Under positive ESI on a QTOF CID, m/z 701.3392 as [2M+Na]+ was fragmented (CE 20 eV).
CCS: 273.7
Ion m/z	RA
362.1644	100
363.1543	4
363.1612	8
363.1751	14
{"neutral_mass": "339.1747", "formula": "C20H22FN3O", "fragments": "362.1644 C20H22FN3NaO+"}
